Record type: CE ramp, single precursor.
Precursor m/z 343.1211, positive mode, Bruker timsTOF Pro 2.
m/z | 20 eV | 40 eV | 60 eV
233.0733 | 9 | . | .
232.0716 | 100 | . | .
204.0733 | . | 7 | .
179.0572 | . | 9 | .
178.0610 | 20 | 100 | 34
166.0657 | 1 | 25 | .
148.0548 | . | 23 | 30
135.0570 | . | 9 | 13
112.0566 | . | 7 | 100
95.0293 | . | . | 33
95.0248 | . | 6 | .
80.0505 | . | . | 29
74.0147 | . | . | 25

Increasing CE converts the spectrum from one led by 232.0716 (C11H10N3O3+) to one led by 112.0566 (C6H7FN+).
adduct	[M+H]+
fragments	232.0716 C11H10N3O3+; 178.0610 C8H8N3O2+; 148.0548 C9H7FN+; 112.0566 C6H7FN+; 95.0293 C6H4F+
formula	C17H15FN4O3
smiles	N#Cc1cn(C2CC2)c(=O)n(CCC(=O)Nc2cccc(F)c2)c1=O
